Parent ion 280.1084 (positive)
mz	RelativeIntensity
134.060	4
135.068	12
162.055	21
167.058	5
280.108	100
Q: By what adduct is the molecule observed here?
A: [M+H]+
Q: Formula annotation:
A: C16H13N3O2
Q: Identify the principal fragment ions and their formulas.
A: 135.068 C8H9NO+, 134.060 C8H8NO+
Q: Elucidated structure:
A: O=c1cc(-c2nc(-c3ccccc3)no2)cc(C2CC2)[nH]1
Q: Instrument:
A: Orbitrap ID-X
Q: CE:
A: 20% (normalized)
